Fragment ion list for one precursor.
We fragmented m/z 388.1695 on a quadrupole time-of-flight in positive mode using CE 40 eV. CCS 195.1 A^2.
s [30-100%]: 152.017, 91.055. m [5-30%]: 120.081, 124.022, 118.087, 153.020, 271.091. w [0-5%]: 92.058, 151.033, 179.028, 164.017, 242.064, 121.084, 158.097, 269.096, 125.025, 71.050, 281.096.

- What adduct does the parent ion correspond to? [M+H]+
- Which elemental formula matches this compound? C20H25N3O3S
- Top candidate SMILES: COCC1(O)CN(C(=O)C2CN(Cc3ccccc3)CC2c2nccs2)C1
